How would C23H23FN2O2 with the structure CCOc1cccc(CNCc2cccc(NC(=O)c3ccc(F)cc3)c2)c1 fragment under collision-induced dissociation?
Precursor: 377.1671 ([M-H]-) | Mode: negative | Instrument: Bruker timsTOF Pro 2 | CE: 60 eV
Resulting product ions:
[(90.0349,90) / (92.0293,26) / (95.0307,768) / (106.0429,120) / (107.0513,33) / (118.0301,138) / (132.0438,26) / (138.0382,29) / (145.0412,139) / (213.0594,96) / (227.0723,36) / (227.0787,22) / (239.0608,28) / (241.0789,999)]
Collision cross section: 192.2
